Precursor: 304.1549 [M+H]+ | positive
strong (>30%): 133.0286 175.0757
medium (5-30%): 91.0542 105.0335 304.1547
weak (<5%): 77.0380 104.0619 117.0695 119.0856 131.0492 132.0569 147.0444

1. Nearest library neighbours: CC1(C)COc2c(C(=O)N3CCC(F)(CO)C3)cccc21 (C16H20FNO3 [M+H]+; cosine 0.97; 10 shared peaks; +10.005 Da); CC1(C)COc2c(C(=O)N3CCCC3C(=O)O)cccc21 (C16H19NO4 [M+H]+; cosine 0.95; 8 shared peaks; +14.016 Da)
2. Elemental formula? C17H21NO4
3. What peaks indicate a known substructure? 105.0335 = benzoyl, 77.0380 = phenyl
4. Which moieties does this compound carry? carboxylic acid, amide, benzene ring, piperidine
5. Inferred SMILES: CC1(C)COc2c(C(=O)N3CCC(C(=O)O)CC3)cccc21
6. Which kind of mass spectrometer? Bruker timsTOF Pro 2
7. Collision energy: stepped 20/40/60 eV
8. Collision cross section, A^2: 172.9
